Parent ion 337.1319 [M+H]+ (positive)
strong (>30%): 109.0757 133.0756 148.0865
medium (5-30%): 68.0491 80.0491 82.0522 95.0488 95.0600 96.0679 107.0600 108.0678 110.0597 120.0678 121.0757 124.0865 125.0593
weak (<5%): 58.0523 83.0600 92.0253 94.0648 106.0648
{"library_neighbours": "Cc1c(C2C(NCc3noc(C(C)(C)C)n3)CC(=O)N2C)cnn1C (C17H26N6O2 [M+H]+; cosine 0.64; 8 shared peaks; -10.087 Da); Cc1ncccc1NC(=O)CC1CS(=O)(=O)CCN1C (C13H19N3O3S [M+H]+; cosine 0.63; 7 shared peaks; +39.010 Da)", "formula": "C15H20N4O3S", "fragments": "148.0865 C8H10N3+; 133.0756 C8H9N2+; 121.0757 C7H9N2+; 109.0757 C6H9N2+; 80.0491 C5H6N+", "smiles": "O=S(=O)(c1cccc(OC)c1)N1CC(N)C(c2cn(C)cn2)C1", "name": "rac-(3R,4S)-1-(3-methoxybenzenesulfonyl)-4-(1-methyl-1H-imidazol-4-yl)pyrrolidin-3-amine", "instrument": "Orbitrap ID-X", "collision_energy": "NCE 60%"}
